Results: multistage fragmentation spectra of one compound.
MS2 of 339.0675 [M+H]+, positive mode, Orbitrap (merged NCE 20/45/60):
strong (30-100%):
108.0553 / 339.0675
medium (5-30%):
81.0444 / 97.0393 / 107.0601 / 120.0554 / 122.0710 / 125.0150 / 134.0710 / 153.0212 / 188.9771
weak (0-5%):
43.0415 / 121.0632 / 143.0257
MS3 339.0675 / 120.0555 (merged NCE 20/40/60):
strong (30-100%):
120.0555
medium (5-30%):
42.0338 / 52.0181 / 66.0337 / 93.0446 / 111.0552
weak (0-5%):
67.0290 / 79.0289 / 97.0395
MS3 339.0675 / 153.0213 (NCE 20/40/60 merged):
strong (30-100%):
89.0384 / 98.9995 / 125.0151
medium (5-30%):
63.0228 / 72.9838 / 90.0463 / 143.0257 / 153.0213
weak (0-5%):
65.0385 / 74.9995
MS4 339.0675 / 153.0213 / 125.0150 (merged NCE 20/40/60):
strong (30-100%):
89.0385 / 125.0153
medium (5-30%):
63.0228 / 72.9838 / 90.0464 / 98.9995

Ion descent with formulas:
C14H16ClN4O2S+, minus C8H10ClNO2S gives C6H6N3+
Q: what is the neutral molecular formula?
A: C14H15ClN4O2S
Q: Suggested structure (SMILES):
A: Cc1ccc(S(=O)(=O)NC2CN(c3cnccn3)C2)cc1Cl
